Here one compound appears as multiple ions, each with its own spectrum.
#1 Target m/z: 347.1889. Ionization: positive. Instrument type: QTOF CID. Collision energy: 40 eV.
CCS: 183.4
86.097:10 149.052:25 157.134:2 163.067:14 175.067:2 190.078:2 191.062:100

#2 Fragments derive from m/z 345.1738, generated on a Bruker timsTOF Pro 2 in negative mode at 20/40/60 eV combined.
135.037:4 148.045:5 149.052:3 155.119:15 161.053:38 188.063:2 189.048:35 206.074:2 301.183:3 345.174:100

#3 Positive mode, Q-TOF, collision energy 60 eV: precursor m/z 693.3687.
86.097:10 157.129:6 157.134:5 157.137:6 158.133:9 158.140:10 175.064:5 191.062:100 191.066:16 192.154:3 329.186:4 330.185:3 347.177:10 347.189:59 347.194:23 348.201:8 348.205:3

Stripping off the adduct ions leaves 346.1816 from 347.1889 as [M+H]+, 346.1811 from 345.1738 as [M-H]-, 346.1807 from 693.3687 as [2M+H]+.
MolecularFormula:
C18H23FN4O2
Q: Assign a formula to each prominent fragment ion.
from the [M-H]- precursor, 189.048 C10H6FN2O-, 161.053 C9H6FN2-, 155.119 C8H15N2O-, 148.045 C8H5FN2-, 135.037 C7H4FN2-
Tentative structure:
CC(C)(C)C1CC(NC(=O)CCc2nc3c(F)cccc3[nH]2)C(=O)N1
